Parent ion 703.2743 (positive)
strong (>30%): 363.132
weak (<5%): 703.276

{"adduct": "[2M+Na]+", "formula": "C19H20N2O4", "fragments": "363.132 C19H20N2NaO4+", "rdbe": "11", "instrument": "Bruker timsTOF Pro 2", "collision_energy": "20 eV", "ccs": "264.2"}
